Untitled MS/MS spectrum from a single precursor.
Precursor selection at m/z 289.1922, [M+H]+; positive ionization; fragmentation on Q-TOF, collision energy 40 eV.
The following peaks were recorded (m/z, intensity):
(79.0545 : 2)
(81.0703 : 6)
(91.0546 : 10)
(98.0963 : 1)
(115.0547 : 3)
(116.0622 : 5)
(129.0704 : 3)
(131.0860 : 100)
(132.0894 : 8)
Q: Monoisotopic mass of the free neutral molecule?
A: 288.1838
Q: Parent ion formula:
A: C17H25N2O2+
Q: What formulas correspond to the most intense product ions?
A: 131.0860 C10H11+, 129.0704 C10H9+, 116.0622 C9H8+, 91.0546 C7H7+, 81.0703 C6H9+
Q: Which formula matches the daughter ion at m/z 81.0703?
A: C6H9+
Q: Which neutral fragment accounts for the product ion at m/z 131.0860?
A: C7H14N2O2
Q: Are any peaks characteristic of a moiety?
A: 91.0546 = benzyl/tropylium
Q: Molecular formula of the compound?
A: C17H24N2O2
Q: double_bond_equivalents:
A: 7
Q: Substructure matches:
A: alcohol, urea, benzene ring
Q: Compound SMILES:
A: Cc1cccc2c1CCC2NC(=O)NC(C)(CO)C1CC1
